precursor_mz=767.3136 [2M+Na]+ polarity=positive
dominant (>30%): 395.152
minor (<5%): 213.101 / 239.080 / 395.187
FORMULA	C19H24N4O2S
INSTRUMENT	Bruker timsTOF Pro 2
COLLISION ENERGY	stepped 20/40/60 eV
CCS	269.5
